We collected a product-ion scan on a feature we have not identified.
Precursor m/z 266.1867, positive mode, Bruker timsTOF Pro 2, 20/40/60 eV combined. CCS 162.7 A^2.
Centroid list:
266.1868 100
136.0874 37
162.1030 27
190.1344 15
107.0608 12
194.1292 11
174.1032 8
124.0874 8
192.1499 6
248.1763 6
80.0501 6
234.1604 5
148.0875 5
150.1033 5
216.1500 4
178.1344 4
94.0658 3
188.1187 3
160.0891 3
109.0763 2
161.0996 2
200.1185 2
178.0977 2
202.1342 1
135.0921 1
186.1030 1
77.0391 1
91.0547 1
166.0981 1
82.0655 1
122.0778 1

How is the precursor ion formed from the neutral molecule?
[M+H]+
Molecular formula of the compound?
C14H23N3O2
Name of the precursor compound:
4-(4,5-dimethylpyrimidin-2-yl)-6-(methoxymethyl)-2,2-dimethylmorpholine
Report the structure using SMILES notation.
COCC1CN(c2ncc(C)c(C)n2)CC(C)(C)O1
